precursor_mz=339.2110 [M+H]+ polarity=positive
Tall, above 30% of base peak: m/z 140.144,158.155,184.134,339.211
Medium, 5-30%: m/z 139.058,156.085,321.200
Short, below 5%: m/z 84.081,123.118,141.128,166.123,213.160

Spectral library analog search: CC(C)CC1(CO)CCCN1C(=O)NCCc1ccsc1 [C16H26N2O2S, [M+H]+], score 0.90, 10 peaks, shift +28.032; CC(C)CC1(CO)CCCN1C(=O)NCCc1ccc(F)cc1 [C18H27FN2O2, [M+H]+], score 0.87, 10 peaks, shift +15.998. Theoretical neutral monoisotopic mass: 338.2028. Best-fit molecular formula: C18H30N2O2S. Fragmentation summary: 321.200 C18H29N2OS+; 184.134 C10H18NO2+; 158.155 C9H20NO+; 156.085 C8H14NS+; 141.128 C9H17O+; 140.144 C9H18N+; 139.058 C8H11S+; 123.118 C9H15+. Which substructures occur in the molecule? alcohol, urea, pyrrolidine, thiophene. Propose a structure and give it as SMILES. CC(C)CC1(CO)CCCN1C(=O)NCC(C)(C)c1cccs1. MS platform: Bruker timsTOF Pro 2. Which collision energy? 20 eV. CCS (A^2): 181.1.
